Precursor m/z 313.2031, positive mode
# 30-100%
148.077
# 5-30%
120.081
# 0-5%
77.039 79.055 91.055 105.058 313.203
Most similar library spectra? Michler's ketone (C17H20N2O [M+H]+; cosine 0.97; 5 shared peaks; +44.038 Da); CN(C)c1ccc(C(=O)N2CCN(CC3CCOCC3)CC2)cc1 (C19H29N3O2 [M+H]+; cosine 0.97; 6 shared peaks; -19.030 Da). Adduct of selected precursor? [M+H]+. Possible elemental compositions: C18H24N4O (+2.6 ppm), C14H29FO6 (+3.2 ppm), C10H28N6O3S (+4.7 ppm), C13H30FN2O3P (-6.4 ppm), C15H28N4OS (-8.2 ppm); 19 CHNOPSFCl formulas within 10 ppm. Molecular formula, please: C18H24N4O. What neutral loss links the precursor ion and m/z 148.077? C9H15N3. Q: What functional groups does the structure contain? amide, aniline nitrogen, benzene ring, piperidine, imidazole. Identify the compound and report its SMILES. CN(C)c1ccc(C(=O)N2CCC(Cc3ncc[nH]3)CC2)cc1. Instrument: Bruker timsTOF Pro 2. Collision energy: 20/40/60 eV combined. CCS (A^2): 179.0.
